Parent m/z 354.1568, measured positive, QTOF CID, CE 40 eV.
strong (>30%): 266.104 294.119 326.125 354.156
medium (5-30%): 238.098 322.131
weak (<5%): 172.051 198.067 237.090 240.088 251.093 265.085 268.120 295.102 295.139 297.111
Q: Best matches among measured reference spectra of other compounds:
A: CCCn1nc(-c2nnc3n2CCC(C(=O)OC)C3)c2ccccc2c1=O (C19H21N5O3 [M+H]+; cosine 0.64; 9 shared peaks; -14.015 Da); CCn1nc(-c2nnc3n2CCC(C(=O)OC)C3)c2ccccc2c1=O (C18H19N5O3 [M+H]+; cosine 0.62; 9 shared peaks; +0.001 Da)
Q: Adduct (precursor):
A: [M+H]+
Q: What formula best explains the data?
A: C18H19N5O3
Q: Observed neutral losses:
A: C2H4 (ethylene) to 326.125; CH4O (methanol) to 322.131
Q: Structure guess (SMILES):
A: CCn1nc(-c2nnc3n2CC(C(=O)OC)CC3)c2ccccc2c1=O
